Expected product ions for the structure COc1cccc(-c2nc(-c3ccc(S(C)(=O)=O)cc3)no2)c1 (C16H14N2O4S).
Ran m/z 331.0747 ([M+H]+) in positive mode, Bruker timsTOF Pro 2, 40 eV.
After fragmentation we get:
msms = {135.045: 100, 125.060: 2, 107.050: 82, 92.026: 21, 79.055: 5, 77.039: 33}
